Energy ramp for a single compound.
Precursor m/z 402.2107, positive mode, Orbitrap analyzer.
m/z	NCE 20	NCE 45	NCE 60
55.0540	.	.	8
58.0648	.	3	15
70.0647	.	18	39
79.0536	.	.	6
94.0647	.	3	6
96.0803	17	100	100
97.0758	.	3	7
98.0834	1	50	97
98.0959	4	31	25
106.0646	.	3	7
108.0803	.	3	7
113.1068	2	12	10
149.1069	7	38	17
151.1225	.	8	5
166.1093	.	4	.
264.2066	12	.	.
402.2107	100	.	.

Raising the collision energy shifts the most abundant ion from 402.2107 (C18H27F3N5O2+) to 96.0803 (C6H10N+).
Q: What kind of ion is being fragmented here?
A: [M+H]+
Q: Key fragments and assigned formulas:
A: 264.2066 C15H26N3O+, 149.1069 C9H13N2+, 113.1068 C6H13N2+, 98.0959 C6H12N+, 98.0834 C5H10N2+, 96.0803 C6H10N+, 70.0647 C4H8N+, 58.0648 C3H8N+
Q: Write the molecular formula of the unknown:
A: C18H26F3N5O2
Q: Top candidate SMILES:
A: CN1CCN(CC#CCOC2CCN(Cc3nnc(C(F)(F)F)o3)CC2)CC1
